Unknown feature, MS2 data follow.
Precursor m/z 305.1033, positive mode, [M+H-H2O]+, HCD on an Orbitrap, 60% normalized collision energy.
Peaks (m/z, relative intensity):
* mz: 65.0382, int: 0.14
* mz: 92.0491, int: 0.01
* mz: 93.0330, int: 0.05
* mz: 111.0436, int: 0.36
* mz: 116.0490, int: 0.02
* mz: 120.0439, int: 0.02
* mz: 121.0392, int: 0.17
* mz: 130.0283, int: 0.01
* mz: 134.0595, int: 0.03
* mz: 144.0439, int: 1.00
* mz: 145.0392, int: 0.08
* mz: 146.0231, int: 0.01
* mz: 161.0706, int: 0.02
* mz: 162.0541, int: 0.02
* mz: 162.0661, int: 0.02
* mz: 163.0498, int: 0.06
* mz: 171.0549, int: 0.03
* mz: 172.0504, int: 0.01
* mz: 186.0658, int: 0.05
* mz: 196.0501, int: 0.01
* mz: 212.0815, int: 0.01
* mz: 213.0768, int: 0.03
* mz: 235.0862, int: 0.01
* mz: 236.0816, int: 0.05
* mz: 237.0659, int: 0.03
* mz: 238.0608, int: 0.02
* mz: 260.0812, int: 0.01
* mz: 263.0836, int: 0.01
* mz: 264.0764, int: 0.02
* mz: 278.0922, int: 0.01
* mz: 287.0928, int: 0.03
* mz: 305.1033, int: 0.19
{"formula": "C17H14N4O3", "smiles": "O=C(O)c1ccccc1Nc1ccnc(Nc2cccc(O)c2)n1", "name": "4-anilinopyrimidine 8c"}
